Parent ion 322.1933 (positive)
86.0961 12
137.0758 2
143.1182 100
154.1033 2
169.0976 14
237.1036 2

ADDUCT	[M+H]+
FORMULA	C17H24FN3O2
FRAGMENTS	169.0976 C8H13N2O2+; 143.1182 C7H15N2O+; 86.0961 C5H12N+
SMILES	C1CCCCN1C(=O)CNC(=O)NCCc1ccc(F)cc1C
INSTRUMENT	Bruker timsTOF Pro 2
COLLISION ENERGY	20 eV
CCS	169.6
